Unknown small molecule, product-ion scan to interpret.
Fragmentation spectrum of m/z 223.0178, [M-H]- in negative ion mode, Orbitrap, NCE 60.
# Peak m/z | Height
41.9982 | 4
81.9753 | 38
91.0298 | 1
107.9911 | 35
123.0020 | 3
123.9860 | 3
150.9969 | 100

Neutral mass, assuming [M-H]-: 223.0178 + 1.0073 = 224.0251 Da.
Exam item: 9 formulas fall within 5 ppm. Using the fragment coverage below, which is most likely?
C8H10ClFO4 -0.4 ppm, 54%
C7H10F2N2S2 -1.2 ppm, 42%
C9H8N2O3S -2.2 ppm, 100%
Second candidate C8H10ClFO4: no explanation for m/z 41.9982. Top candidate C9H8N2O3S: CNO-.
The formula C9H8N2O3S best accounts for the observed fragments, at -2.2 ppm and RDBE 7.
Diagnostic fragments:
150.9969 C6H3N2OS-, loss of C3H4O2
41.9982 CNO-, loss of C8H7NO2S; cyanate
Which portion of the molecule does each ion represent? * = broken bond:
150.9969 *n1cnc2ccsc2c1=O
Candidate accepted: O=C(O)CCn1cnc2ccsc2c1=O, C9H8N2O3S.
